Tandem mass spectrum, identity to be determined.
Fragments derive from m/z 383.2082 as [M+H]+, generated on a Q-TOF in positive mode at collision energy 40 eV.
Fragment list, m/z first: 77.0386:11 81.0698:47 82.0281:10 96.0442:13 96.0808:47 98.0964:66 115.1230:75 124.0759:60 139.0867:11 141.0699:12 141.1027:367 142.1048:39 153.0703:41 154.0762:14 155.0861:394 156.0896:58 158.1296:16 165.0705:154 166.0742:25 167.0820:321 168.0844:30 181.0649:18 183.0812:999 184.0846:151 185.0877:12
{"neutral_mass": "382.2005", "precursor_ion": "C21H27N4O3+", "fragments": "183.0812 C13H11O+, 167.0820 C8H11N2O2+, 165.0705 C13H9+, 155.0861 C12H11+, 141.1027 C7H13N2O+", "formula": "C21H26N4O3", "rdbe": "11", "groups": "urea; benzene ring; piperidine", "smiles": "NC(=O)NCC1CCCN(C(=O)NCc2ccccc2Oc2ccccc2)C1", "name": "3-[(carbamoylamino)methyl]-N-[(2-phenoxyphenyl)methyl]piperidine-1-carboxamide"}
